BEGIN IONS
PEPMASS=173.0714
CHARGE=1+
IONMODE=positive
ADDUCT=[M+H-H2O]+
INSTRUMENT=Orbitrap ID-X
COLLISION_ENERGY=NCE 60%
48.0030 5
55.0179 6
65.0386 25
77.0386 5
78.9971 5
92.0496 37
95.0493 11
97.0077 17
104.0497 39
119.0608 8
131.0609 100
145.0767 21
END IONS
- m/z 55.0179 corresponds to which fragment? C3H3O+
- Are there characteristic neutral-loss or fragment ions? 77.0386 = phenyl
- MolecularFormula: C10H10N2O2
- Which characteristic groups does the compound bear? carboxylic acid, benzene ring, imidazole
- Structure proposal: O=C(O)CCc1nc2ccccc2[nH]1
- What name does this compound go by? Procodazole
